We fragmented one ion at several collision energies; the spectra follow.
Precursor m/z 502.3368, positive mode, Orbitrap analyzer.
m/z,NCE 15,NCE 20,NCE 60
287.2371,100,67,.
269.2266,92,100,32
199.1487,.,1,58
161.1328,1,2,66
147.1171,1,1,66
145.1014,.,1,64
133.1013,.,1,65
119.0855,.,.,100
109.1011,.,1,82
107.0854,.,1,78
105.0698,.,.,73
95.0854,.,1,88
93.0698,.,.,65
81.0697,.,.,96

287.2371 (C20H31O+) is most intense at low collision energy but is overtaken by 119.0855 (C9H11+) at high collision energy.
How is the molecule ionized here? [M+NH4]+. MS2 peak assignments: 287.2371 C20H31O+, 269.2266 C20H29+, 199.1487 C15H19+, 161.1328 C12H17+, 147.1171 C11H15+, 145.1014 C11H13+, 133.1013 C10H13+, 119.0855 C9H11+. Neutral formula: C26H44O8. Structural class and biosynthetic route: Terpenoids / Diterpenoids. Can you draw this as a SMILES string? C=C1C(OC2OC(CO)C(O)C(O)C2O)CC2C(C)(C)C(O)CCC2(C)C1CCC(C)=CCO.
